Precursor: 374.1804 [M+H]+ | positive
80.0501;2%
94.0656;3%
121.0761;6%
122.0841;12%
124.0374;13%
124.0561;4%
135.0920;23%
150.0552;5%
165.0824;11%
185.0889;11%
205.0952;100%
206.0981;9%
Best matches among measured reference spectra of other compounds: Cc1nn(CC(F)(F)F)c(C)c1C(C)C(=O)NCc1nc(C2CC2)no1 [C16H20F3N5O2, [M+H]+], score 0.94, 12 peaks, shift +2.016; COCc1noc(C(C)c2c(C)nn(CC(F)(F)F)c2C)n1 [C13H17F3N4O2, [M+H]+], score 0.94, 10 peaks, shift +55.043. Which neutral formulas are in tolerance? C16H22F3N5O2 (+1.5 ppm), C19H19N9 (-8.6 ppm), C14H24FN7O2S (+9.4 ppm); 66 CHNOPSFCl formulas within 10 ppm. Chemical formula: C16H22F3N5O2. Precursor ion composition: C16H23F3N5O2+. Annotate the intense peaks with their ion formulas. 205.0952 C9H12F3N2+; 185.0889 C9H11F2N2+; 135.0920 C8H11N2+. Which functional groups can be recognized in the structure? amide, pyrazole, trifluoromethyl. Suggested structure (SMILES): CC(c1nc(C(C)(C)NC(C)=O)no1)c1c(C)nn(CC(F)(F)F)c1C. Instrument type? Bruker timsTOF Pro 2. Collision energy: 60 eV. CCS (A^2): 182.4.
